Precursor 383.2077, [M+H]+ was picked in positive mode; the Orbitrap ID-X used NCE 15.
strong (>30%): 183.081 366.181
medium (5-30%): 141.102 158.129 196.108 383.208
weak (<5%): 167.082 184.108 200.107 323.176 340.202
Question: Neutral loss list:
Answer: H3N (ammonia) to 366.181, CHNO (isocyanic acid) to 340.202
Question: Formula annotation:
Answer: C21H26N4O3
Question: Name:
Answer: 3-[(carbamoylamino)methyl]-N-[(2-phenoxyphenyl)methyl]piperidine-1-carboxamide
Question: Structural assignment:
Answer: c1cccc(CNC(=O)N2CCCC(CNC(N)=O)C2)c1Oc1ccccc1
